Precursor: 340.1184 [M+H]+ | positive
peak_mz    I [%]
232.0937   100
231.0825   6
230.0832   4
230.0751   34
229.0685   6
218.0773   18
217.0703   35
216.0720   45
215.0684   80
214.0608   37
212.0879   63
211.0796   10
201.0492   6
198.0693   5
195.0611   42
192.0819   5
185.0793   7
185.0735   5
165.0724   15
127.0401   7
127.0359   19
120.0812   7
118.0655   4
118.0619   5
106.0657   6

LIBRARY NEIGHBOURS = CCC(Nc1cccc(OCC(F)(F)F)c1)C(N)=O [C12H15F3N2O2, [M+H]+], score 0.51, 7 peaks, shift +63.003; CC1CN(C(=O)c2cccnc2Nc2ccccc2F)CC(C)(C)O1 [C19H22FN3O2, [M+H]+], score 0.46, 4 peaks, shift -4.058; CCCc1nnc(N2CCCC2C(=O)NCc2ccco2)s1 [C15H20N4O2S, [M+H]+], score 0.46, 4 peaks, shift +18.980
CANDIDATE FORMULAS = C17H19F2NO2S (+2.0 ppm), C12H15ClFN9 (-3.5 ppm), C10H22N5O4PS (-5.6 ppm), C10H19F5N3O2P (-7.0 ppm), C12H22FN3O3S2 (+7.3 ppm); 71 CHNOPSFCl formulas within 10 ppm
FORMULA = C17H19F2NO2S
FRAGMENTS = 230.0751 C14H10F2N+, 216.0720 C14H10F2+, 120.0812 C8H10N+
SMILES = c1(F)cc(CNc2cccc(CS(=O)(=O)C(C)C)c2)ccc1F
NAME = N-[(3,4-difluorophenyl)methyl]-3-[(propane-2-sulfonyl)methyl]aniline
INSTRUMENT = Bruker timsTOF Pro 2
COLLISION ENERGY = 40 eV
CCS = 182.2
